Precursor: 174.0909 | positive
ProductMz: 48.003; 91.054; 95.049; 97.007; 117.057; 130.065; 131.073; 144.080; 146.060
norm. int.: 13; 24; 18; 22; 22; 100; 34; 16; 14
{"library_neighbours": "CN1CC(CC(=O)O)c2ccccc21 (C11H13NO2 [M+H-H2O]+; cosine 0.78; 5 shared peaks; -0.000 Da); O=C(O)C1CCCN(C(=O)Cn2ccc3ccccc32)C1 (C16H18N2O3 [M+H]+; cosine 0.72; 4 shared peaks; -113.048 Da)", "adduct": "[M+H-H2O]+", "candidate_formulas": "C6H14ClN5 (+2.2 ppm), C11H13NO2 (-2.3 ppm)", "formula": "C11H13NO2", "diagnostic_ions": "91.054 = benzyl/tropylium", "groups": "carboxylic acid, aniline nitrogen, benzene ring", "smiles": "OC(=O)C1Cc2ccccc2N(C)C1", "name": "1-methyl-1,2,3,4-tetrahydroquinoline-3-carboxylic acid", "instrument": "Orbitrap ID-X", "collision_energy": "60% (normalized)"}
